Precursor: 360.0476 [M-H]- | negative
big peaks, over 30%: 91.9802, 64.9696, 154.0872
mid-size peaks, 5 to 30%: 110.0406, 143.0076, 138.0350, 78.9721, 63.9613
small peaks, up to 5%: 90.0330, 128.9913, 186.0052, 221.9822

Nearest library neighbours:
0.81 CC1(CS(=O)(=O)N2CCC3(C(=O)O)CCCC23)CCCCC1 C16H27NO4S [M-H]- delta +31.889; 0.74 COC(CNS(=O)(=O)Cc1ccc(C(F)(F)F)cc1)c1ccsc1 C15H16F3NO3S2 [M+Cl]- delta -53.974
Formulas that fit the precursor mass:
C19H11F4NS (+0.1 ppm), C15H17ClFNO4S (-0.6 ppm), C15H10F2N5O2P (+2.4 ppm), C13H10F3N3O6 (+7.5 ppm), C14H18Cl2N3O2P (+9.7 ppm); 131 CHNOPSFCl formulas within 10 ppm
Write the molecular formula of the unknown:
C15H17ClFNO4S
Compound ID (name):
rac-(3R,4R)-1-[(2-chloro-5-fluorophenyl)methanesulfonyl]-4-cyclopropylpyrrolidine-3-carboxylic acid
SMILES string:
O=C(O)C1CN(S(=O)(=O)Cc2cc(F)ccc2Cl)CC1C1CC1
Instrument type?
Bruker timsTOF Pro 2
Which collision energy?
60 eV
CCS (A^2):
177.0
